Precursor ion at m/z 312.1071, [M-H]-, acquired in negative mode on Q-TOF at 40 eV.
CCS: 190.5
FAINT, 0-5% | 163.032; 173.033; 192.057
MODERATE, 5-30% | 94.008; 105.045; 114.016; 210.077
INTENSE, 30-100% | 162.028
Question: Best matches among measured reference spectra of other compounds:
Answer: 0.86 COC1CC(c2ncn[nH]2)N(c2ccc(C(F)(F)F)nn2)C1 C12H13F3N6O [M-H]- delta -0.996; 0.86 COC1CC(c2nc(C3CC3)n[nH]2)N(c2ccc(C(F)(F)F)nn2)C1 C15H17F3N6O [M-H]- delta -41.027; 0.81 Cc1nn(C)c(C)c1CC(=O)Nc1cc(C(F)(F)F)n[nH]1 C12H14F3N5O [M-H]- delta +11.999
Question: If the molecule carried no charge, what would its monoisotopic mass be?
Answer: 313.1150
Question: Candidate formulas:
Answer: C13H14F3N5O (-2.1 ppm), C12H18F3NO5 (+2.1 ppm), C11H22ClFN3O2P (+6.9 ppm), C15H23NO2S2 (-8.4 ppm), C11H20FNO8 (-9.3 ppm); 43 CHNOPSFCl formulas within 10 ppm
Question: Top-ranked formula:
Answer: C13H14F3N5O
Question: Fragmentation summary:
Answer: 210.077 C11H8N5-, 162.028 C5H3F3N3-, 114.016 C5H2F2N-, 105.045 C6H5N2-
Question: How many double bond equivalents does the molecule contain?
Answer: 8
Question: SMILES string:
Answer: COC1CC(c2ncc[nH]2)N(c2ccc(C(F)(F)F)nn2)C1
